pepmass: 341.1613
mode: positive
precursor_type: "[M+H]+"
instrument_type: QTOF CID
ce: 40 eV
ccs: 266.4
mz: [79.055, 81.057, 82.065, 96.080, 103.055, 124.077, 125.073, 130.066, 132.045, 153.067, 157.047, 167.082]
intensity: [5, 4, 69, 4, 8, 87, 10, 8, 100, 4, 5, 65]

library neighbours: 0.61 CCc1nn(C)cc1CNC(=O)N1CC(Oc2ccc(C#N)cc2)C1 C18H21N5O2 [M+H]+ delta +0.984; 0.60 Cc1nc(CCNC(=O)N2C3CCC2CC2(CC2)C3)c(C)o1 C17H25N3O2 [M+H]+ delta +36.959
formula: C18H20N4O3
fragments: 167.082 C8H11N2O2+, 132.045 C8H6NO+, 130.066 C9H8N+, 125.073 C6H9N2O+, 124.077 C7H10NO+, 103.055 C8H7+, 82.065 C5H8N+, 79.055 C6H7+
smiles: Cc1noc(C)c1C(C)NC(=O)N1CC(Oc2ccc(C#N)cc2)C1
name: 3-(4-cyanophenoxy)-N-[1-(3,5-dimethyl-1,2-oxazol-4-yl)ethyl]azetidine-1-carboxamide
